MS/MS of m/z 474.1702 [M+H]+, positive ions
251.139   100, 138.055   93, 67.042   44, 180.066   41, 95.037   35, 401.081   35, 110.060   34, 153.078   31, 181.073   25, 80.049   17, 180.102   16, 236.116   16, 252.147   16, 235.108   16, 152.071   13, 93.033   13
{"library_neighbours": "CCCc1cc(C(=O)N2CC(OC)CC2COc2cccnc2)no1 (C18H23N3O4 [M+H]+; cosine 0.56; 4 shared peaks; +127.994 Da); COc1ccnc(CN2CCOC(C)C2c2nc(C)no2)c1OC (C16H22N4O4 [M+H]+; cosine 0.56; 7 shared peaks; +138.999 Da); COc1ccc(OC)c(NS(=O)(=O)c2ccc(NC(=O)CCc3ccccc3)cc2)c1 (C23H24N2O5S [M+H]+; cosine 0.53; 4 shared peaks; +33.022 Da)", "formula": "C23H27N3O6S", "name": "N,N-diethyl-3,4-dimethoxy-5-{[(4-methyl-2-oxo-1,2-dihydroquinolin-6-yl)sulfonyl]amino}benzamide", "smiles": "CCN(CC)C(=O)c1cc(NS(=O)(=O)c2ccc3[nH]c(=O)cc(C)c3c2)c(OC)c(OC)c1", "instrument": "Orbitrap ID-X, MSn scans merged into one pseudo-MS2", "collision_energy": "NCE 20/30/40/60 merged"}
